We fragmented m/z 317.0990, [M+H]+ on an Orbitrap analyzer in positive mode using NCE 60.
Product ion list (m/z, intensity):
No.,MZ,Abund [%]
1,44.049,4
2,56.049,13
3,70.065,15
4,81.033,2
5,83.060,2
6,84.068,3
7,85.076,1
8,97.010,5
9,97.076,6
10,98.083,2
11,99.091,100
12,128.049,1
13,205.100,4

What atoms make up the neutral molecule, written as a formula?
C13H20N2O3S2
Structural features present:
ketone, tertiary amine, sulfonamide, piperazine, thiophene
Which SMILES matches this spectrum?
CCCS(=O)(=O)N1CCN(CC(=O)c2cccs2)CC1
